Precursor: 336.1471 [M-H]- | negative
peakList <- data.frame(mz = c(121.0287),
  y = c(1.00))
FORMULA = C18H19N5O2
PRECURSOR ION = C18H18N5O2-
GROUPS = amide, benzene ring, pyrazole
SMILES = c1(C(=O)Nc2cc(CCc3ccccc3C)n[nH]2)ccc(=O)n(C)n1
INSTRUMENT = Bruker timsTOF Pro 2
COLLISION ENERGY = 60 eV
CCS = 193.9
